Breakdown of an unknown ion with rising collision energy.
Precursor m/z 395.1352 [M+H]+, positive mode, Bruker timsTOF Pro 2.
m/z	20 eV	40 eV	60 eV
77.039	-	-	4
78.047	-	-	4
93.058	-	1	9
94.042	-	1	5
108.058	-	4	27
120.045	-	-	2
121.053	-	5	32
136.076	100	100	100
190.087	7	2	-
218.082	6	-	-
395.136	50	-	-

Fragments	136.076 C8H10NO+
Formula	C20H18N4O5
Smiles	COc1ccc(N2CC(C(=O)Nc3ccc(-c4noc(=O)[nH]4)cc3)CC2=O)cc1
Name	1-(4-methoxyphenyl)-5-oxo-N-[4-(5-oxo-4,5-dihydro-1,2,4-oxadiazol-3-yl)phenyl]pyrrolidine-3-carboxamide
